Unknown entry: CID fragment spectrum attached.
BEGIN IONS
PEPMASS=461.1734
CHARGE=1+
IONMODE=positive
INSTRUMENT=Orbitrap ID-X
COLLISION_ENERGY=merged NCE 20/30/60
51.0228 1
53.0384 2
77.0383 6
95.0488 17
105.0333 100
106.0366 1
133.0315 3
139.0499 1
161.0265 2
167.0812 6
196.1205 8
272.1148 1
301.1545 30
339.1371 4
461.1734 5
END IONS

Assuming [M+H]+, subtracting the adduct gives 461.1734 - 1.0073 = 460.1661 Da for the neutral.
Formula: C23H28N2O6S, -1.5 ppm, RDBE 11 (one of 136 candidates at 5 ppm).
Fragment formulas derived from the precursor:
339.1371 C16H23N2O4S+, loss of C7H6O2
301.1545 C17H21N2O3+, loss of C6H8O3S
196.1205 C10H16N2O2+, loss of C13H13O4S
133.0315 C5H9O2S+, loss of C18H20N2O4
105.0333 C7H5O+, loss of C16H24N2O5S; benzoyl
95.0488 C6H7O+, loss of C17H22N2O5S
77.0383 C6H5+, loss of C17H24N2O6S; phenyl
Fragment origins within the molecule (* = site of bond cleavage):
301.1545 *Nc1cc(OCC)c(NC(=O)c2ccccc2)cc1OCC
196.1205 *Nc1cc(OCC)c(N*)cc1OCC
133.0315 *CC1CCS(=O)(=O)C1
105.0333 *C(=O)c1ccccc1
What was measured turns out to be CCOc1cc(NC(=O)c2ccccc2)c(OCC)cc1NC(=O)CC1CCS(=O)(=O)C1, i.e. C23H28N2O6S.
